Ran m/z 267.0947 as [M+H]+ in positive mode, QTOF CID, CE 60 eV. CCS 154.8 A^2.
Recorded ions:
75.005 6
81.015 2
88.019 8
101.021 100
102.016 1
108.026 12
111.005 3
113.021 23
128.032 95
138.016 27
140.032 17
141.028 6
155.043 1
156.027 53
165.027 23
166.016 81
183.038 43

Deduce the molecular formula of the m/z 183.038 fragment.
C8H5F2N2O+
What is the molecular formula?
C13H12F2N2O2
Annotated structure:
O=c1c2cc(F)c(F)cc2ncn1CC1(O)CCC1
